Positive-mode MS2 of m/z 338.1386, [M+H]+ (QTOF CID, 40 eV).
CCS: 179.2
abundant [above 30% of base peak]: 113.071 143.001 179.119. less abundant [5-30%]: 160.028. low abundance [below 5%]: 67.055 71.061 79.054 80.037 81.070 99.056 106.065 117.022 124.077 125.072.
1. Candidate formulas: C15H20ClN5O2 (+2.3 ppm), C21H20FNS (+3.8 ppm), C14H24ClNO6 (+6.3 ppm); 56 CHNOPSFCl formulas within 10 ppm
2. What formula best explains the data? C15H20ClN5O2
3. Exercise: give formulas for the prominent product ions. 179.119 C10H15N2O+; 143.001 C5H4ClN2O+; 113.071 C5H9N2O+
4. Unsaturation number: 8
5. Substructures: amide, pyrazole, aryl chloride
6. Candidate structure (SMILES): CCc1nnc(CC2CCC(NC(=O)c3c(Cl)cnn3C)C2)o1
7. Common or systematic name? 4-chloro-N-[(1S,3R)-3-[(5-ethyl-1,3,4-oxadiazol-2-yl)methyl]cyclopentyl]-1-methyl-1H-pyrazole-5-carboxamide
